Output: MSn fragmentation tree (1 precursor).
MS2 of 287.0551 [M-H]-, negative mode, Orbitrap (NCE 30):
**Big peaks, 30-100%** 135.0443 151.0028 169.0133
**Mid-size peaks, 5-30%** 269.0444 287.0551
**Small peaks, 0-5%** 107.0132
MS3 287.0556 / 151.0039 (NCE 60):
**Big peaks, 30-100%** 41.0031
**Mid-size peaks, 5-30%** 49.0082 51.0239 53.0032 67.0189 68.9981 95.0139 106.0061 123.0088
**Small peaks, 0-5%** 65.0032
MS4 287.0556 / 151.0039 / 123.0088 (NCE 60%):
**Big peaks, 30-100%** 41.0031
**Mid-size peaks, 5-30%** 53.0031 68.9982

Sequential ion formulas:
C15H11O6-, minus C8H8O2 gives C7H3O4-, minus CO gives C6H3O3-
{"formula": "C15H12O6", "class": "Phenylpropanoids and polyketides / Flavonoids", "np_class": "Shikimates and Phenylpropanoids > Flavonoids > Flavanones", "smiles": "O=C1CC(c2ccc(O)c(O)c2)Oc2c1ccc(O)c2O", "name": "Isookanin"}
